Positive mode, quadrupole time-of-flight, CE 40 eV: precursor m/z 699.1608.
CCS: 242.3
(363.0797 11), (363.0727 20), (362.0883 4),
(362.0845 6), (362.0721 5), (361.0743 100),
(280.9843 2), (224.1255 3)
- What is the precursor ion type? [2M+Na]+
- Formula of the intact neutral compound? C16H19ClN2O2S
